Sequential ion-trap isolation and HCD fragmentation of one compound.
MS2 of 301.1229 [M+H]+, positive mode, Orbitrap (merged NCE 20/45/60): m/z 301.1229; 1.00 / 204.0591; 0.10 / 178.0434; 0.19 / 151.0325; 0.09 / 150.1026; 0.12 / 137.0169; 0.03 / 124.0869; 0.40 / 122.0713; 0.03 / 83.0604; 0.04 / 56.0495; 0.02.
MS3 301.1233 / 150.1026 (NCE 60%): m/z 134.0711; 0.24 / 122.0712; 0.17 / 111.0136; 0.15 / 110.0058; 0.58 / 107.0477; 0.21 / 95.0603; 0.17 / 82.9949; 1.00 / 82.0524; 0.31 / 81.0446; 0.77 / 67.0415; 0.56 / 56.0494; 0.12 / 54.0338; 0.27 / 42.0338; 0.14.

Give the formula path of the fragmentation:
C14H17N6S+, minus C6H5N3S gives C8H12N3+
Q: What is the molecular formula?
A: C14H16N6S
Q: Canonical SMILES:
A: Cn1ccnc1N1CCN(c2nc3cnccc3s2)CC1
